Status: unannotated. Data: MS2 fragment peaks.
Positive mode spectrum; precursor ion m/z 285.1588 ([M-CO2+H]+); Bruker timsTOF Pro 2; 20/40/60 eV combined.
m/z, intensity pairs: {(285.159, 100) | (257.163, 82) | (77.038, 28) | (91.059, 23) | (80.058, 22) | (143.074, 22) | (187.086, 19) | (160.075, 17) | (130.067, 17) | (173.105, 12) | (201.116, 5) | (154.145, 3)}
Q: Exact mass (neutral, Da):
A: 328.1423
Q: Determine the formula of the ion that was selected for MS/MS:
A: C17H21N2O2+
Q: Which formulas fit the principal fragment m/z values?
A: 257.163 C16H21N2O+, 187.086 C11H11N2O+, 173.105 C11H13N2+, 143.074 C10H9N+, 77.038 C6H5+
Q: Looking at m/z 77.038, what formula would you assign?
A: C6H5+
Q: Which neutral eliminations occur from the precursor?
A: CO (carbon monoxide) to 257.163
Q: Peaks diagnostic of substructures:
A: 77.038 = phenyl
Q: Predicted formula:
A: C18H20N2O4
Q: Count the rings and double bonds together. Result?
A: 10
Q: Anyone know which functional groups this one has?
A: carboxylic acid; amide; benzene ring; pyridine
Q: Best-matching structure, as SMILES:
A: Cc1cc(C(=O)N(CC(=O)O)C2CCOCC2)c2ccccc2n1
